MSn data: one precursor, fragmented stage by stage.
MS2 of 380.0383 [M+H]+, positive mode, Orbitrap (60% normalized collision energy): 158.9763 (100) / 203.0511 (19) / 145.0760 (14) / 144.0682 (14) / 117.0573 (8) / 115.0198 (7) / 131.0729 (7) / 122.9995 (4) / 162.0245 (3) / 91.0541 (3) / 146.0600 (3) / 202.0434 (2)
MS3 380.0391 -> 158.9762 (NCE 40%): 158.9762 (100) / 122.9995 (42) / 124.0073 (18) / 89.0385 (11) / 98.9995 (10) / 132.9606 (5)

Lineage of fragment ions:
C17H16Cl2N3OS+ -(C10H11N3OS)-> C7H5Cl2+
What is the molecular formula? C17H15Cl2N3OS. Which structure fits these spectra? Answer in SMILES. Cn1c(SCc2c(Cl)cccc2Cl)nnc1C(O)c1ccccc1.
